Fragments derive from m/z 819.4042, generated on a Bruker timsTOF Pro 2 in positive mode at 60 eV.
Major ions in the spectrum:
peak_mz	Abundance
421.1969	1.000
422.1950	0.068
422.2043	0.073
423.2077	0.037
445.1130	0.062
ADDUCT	[2M+Na]+
FORMULA	C20H26N6O3
